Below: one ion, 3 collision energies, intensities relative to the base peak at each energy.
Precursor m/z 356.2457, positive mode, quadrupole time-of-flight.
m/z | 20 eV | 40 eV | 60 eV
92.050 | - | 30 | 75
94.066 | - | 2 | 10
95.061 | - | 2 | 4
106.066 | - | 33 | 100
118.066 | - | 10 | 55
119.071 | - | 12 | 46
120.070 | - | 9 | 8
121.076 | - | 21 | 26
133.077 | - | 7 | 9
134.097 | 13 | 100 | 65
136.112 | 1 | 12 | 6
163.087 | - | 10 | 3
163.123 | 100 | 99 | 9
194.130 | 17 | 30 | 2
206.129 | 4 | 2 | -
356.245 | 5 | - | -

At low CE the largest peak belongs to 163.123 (C10H15N2+); by high CE, 106.066 (C7H8N+) is largest.
- What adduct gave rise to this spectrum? [M+H]+
- Neutral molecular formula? C20H29N5O
- Structural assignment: CCCC(NCC1CCC(=O)N(C)C1c1cnn(C)c1)c1cccnc1
